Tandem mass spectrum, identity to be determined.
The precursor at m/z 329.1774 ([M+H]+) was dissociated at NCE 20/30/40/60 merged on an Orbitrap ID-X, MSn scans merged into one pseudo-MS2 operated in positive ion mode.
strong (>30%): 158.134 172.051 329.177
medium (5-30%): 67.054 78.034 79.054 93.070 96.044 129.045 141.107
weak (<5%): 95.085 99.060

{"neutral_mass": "328.1699", "precursor_ion": "C18H22FN4O+", "formula": "C18H21FN4O", "smiles": "O=C(Nc1cc2ccccc2nn1)N1C2CCC1CC(CCF)C2"}
